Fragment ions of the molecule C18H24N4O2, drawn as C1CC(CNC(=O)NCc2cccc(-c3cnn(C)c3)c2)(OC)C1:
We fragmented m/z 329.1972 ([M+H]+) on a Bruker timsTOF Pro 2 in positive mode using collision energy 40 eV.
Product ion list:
67.054 (33)[C5H7+] 84.081 (97)[C5H10N+] 130.066 (6) 144.082 (5) 155.061 (6)[C10H7N2+] 156.067 (6)[C10H8N2+] 171.093 (100)[C11H11N2+] 214.099 (35)[C12H12N3O+]
CCS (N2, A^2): 180.9
